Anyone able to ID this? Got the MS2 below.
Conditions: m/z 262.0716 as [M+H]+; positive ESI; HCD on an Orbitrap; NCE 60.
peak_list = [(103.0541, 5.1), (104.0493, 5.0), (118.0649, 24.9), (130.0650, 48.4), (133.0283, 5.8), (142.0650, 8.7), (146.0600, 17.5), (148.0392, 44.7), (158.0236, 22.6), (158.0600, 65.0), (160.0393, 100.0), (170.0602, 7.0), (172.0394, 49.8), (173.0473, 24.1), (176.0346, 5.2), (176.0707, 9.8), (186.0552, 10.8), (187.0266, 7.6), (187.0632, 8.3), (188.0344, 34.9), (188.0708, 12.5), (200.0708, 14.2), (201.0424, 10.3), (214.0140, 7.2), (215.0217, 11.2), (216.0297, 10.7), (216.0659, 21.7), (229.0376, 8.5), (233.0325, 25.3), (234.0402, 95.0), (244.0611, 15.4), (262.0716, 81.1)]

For [M+H]+ the neutral molecule weighs 262.0716 - 1.0073 = 261.0643.
Tolerance 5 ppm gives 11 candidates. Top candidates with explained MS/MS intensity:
C6H17ClN3O4P -0.8 ppm, 68%
C13H11NO5 +2.3 ppm, 99%
C14H7N5O -2.8 ppm, 46%
C11H13F2NO2S +3.1 ppm, 56%
C6H9ClFN9 -3.9 ppm, 52%
Fragment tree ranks C13H11NO5 first (+2.3 ppm, RDBE 9).
Consistent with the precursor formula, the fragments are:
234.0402 C11H8NO5+, loss of ethylene (C2H4)
188.0344 C10H6NO3+, loss of C3H6O2 (methyl acetate or propionic acid)
172.0394 C10H6NO2+, loss of C3H6O3
160.0393 C9H6NO2+, loss of C4H6O3
158.0600 C10H8NO+, loss of C3H4O4
Fragment-to-structure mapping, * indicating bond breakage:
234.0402 *n1cc(C(=O)O)c(=O)c2cc3c(cc21)OCO3
188.0344 *c1cn(*)c2cc3c(cc2c1=O)OCO3
Structure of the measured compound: oxolinic acid, C13H11NO5, CCn1cc(C(=O)O)c(=O)c2cc3c(cc21)OCO3.
What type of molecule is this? Organoheterocyclic compounds > Quinolines and derivatives > Quinoline carboxylic acids
